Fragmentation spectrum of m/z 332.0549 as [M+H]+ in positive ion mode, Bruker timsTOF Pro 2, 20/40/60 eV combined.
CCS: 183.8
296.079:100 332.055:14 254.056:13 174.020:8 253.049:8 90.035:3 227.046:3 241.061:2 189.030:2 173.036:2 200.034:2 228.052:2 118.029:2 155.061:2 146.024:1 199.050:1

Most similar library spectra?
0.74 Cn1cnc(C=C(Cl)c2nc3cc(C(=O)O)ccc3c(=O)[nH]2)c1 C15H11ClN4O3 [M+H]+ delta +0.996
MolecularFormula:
C14H10ClN5O3
Precursor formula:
C14H11ClN5O3+
Q: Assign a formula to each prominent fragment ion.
296.079 C14H10N5O3+, 174.020 C9H4NO3+
Which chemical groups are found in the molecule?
carboxylic acid; benzene ring; pyrimidine
Give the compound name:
2-[1-chloro-2-(1-methyl-1H-1,2,3-triazol-5-yl)ethenyl]-4-oxo-3,4-dihydroquinazoline-7-carboxylic acid
Any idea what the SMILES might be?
Cn1nncc1C=C(Cl)c1nc2cc(C(=O)O)ccc2c(=O)[nH]1
